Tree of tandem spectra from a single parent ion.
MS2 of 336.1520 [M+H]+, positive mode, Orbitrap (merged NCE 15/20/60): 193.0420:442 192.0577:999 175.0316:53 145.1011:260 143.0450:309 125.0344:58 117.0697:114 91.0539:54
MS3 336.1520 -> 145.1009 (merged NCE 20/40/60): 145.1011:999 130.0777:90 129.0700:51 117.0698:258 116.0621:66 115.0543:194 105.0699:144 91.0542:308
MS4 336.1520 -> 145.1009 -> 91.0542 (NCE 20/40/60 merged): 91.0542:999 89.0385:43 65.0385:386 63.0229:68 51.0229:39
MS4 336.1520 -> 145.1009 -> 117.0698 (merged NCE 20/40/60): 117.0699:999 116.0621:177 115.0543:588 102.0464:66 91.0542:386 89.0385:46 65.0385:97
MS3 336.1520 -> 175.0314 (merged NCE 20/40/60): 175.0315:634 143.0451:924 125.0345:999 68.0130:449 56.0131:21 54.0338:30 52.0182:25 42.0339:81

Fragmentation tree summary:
C17H20F2N3O2+ -(C6H7F2N3O2)-> C11H13+ -(C4H6)-> C7H7+
C17H20F2N3O2+ -(C6H7F2N3O2)-> C11H13+ -(C2H4)-> C9H9+
C17H20F2N3O2+ -(C11H15N)-> C6H5F2N2O2+
{"formula": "C17H19F2N3O2", "smiles": "Cn1nc(C(=O)NC2(C)CCCc3ccccc32)cc1OC(F)F"}
